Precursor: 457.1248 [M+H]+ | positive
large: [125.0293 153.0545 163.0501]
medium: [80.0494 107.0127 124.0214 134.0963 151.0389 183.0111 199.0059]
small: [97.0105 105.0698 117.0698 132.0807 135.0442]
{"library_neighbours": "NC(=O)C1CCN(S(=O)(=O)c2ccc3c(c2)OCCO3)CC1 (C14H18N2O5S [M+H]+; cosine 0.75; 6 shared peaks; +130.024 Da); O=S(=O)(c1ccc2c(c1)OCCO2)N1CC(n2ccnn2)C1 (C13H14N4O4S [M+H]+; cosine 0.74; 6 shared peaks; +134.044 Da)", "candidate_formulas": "C23H24N2O4S2 (-0.5 ppm), C23H21F5O2S (-1.6 ppm), C17H27Cl2F5N2S (-3.7 ppm), C21H15F3N6O3 (+3.8 ppm), C26H15F3N4O (-5.0 ppm); 176 CHNOPSFCl formulas within 5 ppm", "formula": "C23H24N2O4S2", "precursor_ion": "C23H25N2O4S2+", "fragments": "134.0963 C9H12N+; 125.0293 C6H7NS+; 107.0127 C6H3O2+", "smiles": "c1cc2c(cc1S(=O)(=O)NCC(c1ccsc1)N1CCc3ccccc3C1)OCCO2", "instrument": "Orbitrap ID-X", "collision_energy": "60% (normalized)"}
